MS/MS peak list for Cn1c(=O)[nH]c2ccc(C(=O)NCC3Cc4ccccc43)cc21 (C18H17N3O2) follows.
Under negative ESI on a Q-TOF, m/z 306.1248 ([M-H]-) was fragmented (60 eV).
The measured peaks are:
# mass/charge|Relative
132.033|100
146.049|65
131.025|17
157.030|3
117.046|3
